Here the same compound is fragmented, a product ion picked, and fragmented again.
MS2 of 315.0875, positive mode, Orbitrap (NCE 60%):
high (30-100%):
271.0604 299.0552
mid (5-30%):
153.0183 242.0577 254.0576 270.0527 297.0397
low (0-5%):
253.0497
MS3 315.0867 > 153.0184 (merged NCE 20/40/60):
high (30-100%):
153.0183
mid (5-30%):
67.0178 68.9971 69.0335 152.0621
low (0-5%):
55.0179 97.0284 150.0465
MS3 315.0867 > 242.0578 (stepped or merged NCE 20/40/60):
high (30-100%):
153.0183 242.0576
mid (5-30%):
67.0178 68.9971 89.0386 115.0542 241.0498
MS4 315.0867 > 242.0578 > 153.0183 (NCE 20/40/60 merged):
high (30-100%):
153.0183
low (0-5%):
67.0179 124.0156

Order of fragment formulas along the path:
C17H15O6+ -(C3H5O2)-> C14H10O4+
By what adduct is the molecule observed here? [M+H]+
Formula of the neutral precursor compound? C17H14O6
Which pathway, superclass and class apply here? Shikimates and Phenylpropanoids > Flavonoids > Flavones
Structure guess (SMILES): COc1ccc(-c2cc(=O)c3c(O)cc(O)cc3o2)cc1OC
Identify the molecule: 4'-METHYLCHRYSOERIOL
